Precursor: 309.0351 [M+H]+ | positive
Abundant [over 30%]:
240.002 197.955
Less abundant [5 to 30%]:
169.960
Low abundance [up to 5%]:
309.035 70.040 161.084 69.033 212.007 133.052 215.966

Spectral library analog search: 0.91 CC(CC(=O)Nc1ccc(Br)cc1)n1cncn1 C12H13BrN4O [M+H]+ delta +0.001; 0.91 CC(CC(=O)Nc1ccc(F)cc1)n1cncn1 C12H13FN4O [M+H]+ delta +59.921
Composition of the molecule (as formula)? C12H13BrN4O
MS2 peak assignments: 240.002 C10H11BrNO+; 197.955 C7H5BrNO+; 169.960 C6H5BrN+; 161.084 C10H11NO+; 70.040 C2H4N3+
Identify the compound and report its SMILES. CC(Cn1cncn1)C(=O)Nc1ccc(Br)cc1
Instrument: Orbitrap ID-X
Collision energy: NCE 30%
